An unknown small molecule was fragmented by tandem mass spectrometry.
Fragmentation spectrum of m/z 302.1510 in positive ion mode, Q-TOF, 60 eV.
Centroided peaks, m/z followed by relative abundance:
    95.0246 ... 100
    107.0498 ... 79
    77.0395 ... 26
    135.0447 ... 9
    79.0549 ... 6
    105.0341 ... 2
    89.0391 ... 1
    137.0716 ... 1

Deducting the [M+H]+ adduct from the precursor gives 302.1510 - 1.0073 = 301.1437 Da.
Candidate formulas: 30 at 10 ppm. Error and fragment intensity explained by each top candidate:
C13H20FN3O4 -0.2 ppm, 100%
C9H19N9OS +1.3 ppm, 100%
C14H24NO4P -1.9 ppm, 100%
C16H19N3O3 +3.6 ppm, 100%
C11H20ClN7O +6.4 ppm, 100%
Fragment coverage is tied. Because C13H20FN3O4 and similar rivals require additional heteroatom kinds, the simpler C16H19N3O3 is chosen (+3.6 ppm; RDBE 9).
Here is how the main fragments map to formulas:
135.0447 C8H7O2+, loss of C8H13N3O
107.0498 C7H7O+, loss of C9H13N3O2
95.0246 C4H3N2O+, loss of C12H17NO2
79.0549 C6H7+, loss of C10H13N3O3
77.0395 C6H5+, loss of C10H15N3O3; phenyl
Substructures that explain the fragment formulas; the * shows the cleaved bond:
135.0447 *Cc1ccc(C(=O)O)cc1
107.0498 *C(=O)c1ccc(*)cc1
95.0246 *C(=O)c1ccn(*)n1
79.0549 *c1ccc(*)cc1
Identification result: 4-({N-methyl-1-[1-(propan-2-yl)-1H-pyrazol-3-yl]formamido}methyl)benzoic acid (C16H19N3O3) with SMILES CC(C)n1ccc(C(=O)N(C)Cc2ccc(C(=O)O)cc2)n1.
